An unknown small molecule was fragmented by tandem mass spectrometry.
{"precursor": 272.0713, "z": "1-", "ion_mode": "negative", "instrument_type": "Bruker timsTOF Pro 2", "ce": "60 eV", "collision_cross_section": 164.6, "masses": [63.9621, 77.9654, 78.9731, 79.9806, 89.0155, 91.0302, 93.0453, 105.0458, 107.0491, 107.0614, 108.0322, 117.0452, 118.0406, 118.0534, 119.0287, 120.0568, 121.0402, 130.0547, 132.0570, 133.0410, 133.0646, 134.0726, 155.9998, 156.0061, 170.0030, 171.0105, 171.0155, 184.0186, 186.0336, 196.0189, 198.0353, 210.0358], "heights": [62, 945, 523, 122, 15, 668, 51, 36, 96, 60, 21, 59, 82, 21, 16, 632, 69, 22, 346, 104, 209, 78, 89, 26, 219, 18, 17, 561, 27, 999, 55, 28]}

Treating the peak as [M-H]- leaves a neutral of 272.0713 + 1.0073 = 273.0786 Da.
Candidates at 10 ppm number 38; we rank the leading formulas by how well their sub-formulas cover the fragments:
C10H15N3O4S +0.9 ppm, 100%
C9H13FN5O2P -1.9 ppm, 82%
C9H18F2NO2PS +8.0 ppm, 81%
The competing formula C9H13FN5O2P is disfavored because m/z 77.9654, explained by C10H15N3O4S as NO2S-, is not a subformula ion of it.
Selected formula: C10H15N3O4S (error +0.9 ppm, RDBE 5).
My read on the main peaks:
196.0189 C7H6N3O2S-, loss of C3H8O2
184.0186 C6H6N3O2S-, loss of C4H8O2
170.0030 C5H4N3O2S-, loss of C5H10O2
155.9998 C5H4N2O2S-, loss of C5H10NO2
79.9806 H2NO2S-, loss of C10H12N2O2
78.9731 HNO2S-, loss of C10H13N2O2
77.9654 NO2S-, loss of C10H14N2O2
Final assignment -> 6-{[(3R,4S)-4-hydroxyoxolan-3-yl](methyl)amino}pyridine-3-sulfonamide, C10H15N3O4S, CN(c1ccc(S(N)(=O)=O)cn1)C1COCC1O
